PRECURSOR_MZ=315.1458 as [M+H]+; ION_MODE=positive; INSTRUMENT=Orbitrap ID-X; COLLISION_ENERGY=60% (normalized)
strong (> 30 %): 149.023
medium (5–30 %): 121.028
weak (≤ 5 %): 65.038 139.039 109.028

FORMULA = C16H18N4O3
SMILES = CC(C)c1nnc2n1CCN(C(=O)c1ccc3c(c1)OCO3)C2
NAME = 7-(2H-1,3-BENZODIOXOLE-5-CARBONYL)-3-(PROPAN-2-YL)-5H,6H,7H,8H-[1,2,4]TRIAZOLO[4,3-A]PYRAZINE
